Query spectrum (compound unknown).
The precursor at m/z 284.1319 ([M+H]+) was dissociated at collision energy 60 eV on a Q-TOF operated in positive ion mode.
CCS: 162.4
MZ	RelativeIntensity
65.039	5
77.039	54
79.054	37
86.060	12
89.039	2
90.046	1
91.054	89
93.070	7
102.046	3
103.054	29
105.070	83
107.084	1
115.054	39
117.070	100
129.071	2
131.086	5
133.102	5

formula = C14H21NO3S
smiles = Cc1ccc(C(C)C)cc1S(=O)(=O)N1CCOCC1
